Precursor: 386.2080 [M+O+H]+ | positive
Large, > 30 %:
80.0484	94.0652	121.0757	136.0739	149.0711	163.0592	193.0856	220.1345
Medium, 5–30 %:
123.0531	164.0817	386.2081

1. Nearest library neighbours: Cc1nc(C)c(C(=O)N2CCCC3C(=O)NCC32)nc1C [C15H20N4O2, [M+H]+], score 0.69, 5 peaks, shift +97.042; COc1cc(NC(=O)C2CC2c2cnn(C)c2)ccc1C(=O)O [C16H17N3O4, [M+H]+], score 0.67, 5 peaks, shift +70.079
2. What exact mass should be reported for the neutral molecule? 369.2052
3. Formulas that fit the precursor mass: C21H27N3O3 (+1.5 ppm), C20H32ClNO3 (-3.4 ppm), C17H33ClFNO4 (-6.5 ppm), C14H32FN5OS2 (+7.0 ppm); 45 CHNOPSFCl formulas within 10 ppm
4. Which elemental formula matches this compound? C21H27N3O3
5. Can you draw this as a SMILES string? CCOc1cc2c(cc1OCC)CN(C(=O)c1cn(C)nc1C1CC1)CC2
6. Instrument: Bruker timsTOF Pro 2
7. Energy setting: stepped 20/40/60 eV
8. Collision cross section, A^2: 200.7
